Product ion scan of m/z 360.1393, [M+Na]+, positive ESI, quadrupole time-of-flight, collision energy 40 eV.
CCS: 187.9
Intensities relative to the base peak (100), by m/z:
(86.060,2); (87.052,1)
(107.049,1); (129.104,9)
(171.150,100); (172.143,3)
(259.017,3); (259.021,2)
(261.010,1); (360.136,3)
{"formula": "C13H27N3O3S2", "name": "3,3-dipropyl-1-[2-(thiomorpholine-4-sulfonyl)ethyl]urea", "smiles": "CCCN(CCC)C(=O)NCCS(=O)(=O)N1CCSCC1"}
